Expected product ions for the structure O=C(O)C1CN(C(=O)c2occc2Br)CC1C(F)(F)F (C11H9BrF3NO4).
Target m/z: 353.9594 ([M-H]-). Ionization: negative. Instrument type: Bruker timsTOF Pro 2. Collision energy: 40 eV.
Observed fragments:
144.9293 100 C4H2BrO-
78.9183 62 Br-
170.0249 12
190.0309 11
162.0371 8 C6H6F2NO2-
142.0297 7
89.9978 6 C5NO-
